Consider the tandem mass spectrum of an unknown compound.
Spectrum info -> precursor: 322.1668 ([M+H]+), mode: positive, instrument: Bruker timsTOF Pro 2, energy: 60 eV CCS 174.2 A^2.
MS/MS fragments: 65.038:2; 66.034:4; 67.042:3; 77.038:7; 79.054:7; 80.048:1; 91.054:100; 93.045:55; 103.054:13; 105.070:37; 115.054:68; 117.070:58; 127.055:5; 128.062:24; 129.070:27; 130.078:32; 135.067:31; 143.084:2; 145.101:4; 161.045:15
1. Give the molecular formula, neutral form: C18H19N5O
2. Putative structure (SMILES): CC1CC1C(NC(=O)Nc1nnc2ccccn12)c1ccccc1
